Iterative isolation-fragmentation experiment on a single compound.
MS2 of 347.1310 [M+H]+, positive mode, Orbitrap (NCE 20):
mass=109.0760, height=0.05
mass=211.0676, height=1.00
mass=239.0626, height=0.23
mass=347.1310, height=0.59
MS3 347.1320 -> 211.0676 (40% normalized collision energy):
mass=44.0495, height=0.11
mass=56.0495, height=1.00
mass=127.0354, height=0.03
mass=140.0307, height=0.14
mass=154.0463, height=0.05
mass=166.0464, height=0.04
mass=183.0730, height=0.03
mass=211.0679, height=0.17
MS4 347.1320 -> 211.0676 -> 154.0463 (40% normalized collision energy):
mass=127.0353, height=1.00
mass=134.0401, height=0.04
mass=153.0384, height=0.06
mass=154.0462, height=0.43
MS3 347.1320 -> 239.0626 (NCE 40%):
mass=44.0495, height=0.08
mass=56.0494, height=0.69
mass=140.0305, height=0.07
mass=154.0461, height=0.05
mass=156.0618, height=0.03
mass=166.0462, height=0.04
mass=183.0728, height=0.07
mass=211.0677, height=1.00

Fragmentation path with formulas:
C17H17F2N4O2+ -(C7H8N2O)-> C10H9F2N2O+ -(C2H3NO)-> C8H6F2N+
C17H17F2N4O2+ -(C6H8N2)-> C11H9F2N2O2+
{"formula": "C17H16F2N4O2", "smiles": "Cc1ccnc(NC(=O)CN2CCN(c3ccc(F)c(F)c3)C2=O)c1"}
